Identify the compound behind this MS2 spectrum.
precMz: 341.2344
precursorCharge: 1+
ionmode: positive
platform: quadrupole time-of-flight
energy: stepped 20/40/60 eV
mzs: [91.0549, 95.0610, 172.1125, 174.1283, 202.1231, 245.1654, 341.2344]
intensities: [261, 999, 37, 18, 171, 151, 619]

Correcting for [M+H]+, the parent compound comes out at 341.2344 - 1.0073 = 340.2271 Da.
20 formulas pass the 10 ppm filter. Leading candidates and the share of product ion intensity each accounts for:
C17H29FN4O2 -1.0 ppm, 78%
C20H28N4O +2.4 ppm, 100%
C13H25FN10 +6.9 ppm, 100%
Although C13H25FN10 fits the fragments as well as C20H28N4O does, the formula is C20H28N4O (+2.4 ppm, RDBE 9).
Main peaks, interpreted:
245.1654 C15H21N2O+, loss of C5H8N2
202.1231 C13H16NO+, loss of C7H13N3
172.1125 C12H14N+, loss of C8H15N3O
95.0610 C5H7N2+, loss of C15H22N2O
91.0549 C7H7+, loss of C13H22N4O; benzyl/tropylium
Q: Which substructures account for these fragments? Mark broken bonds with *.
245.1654 *N(CC)C(=O)C1CCN(Cc2ccccc2)CC1
202.1231 *C(=O)C1CCN(Cc2ccccc2)CC1
172.1125 *C1CCN(Cc2ccccc2)CC1
95.0610 *Cc1cnn(C)c1
The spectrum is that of 1-benzyl-N-ethyl-N-[(1-methyl-1H-pyrazol-4-yl)methyl]piperidine-4-carboxamide, C20H28N4O, SMILES CCN(Cc1cnn(C)c1)C(=O)C1CCN(Cc2ccccc2)CC1.
